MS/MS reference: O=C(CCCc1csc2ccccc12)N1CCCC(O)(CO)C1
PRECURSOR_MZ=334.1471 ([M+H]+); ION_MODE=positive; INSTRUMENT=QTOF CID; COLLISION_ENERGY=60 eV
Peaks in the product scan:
{"MZ": [147.0274, 96.0817, 128.0631, 184.0351, 84.0811, 134.0191, 185.0423, 142.0786, 161.0425, 114.0919, 141.0708, 175.0586],
 "RelativeIntensity": [100, 79, 16, 16, 15, 14, 13, 11, 11, 11, 9, 7]}
CCS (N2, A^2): 173.9
